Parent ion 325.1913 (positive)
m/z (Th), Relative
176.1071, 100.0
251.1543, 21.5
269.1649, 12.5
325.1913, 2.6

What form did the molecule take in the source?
[M+H]+
Possible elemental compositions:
C20H24N2O2 (+0.8 ppm), C10H22F2N8O2 (+2.0 ppm), C18H29O3P (-4.3 ppm); 15 CHNOPSFCl formulas within 5 ppm
Composition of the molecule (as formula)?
C20H24N2O2
Fragment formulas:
269.1649 C17H21N2O+; 251.1543 C17H19N2+; 176.1071 C11H14NO+
Can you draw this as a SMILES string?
CCC(=O)N(CCN(C(=O)CC)c1ccccc1)c1ccccc1
Give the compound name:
N-phenyl-N-[2-(propionylanilino)ethyl]propanamide
Instrument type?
Orbitrap ID-X
Which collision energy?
20% (normalized)
